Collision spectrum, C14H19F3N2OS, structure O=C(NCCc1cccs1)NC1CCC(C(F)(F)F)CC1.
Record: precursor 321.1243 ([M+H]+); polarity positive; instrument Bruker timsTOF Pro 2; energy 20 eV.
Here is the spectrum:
High (30-100%): 111.0267 [C6H7S+]; 128.0533 [C6H10NS+]
Mid (5-30%): 211.1058 [C8H14F3N2O+]; 321.1245 [C14H20F3N2OS+]
Low (0-5%): 99.0265 [C5H7S+]; 113.0221; 130.0490; 168.1003 [C7H13F3N+]
CCS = 172.5
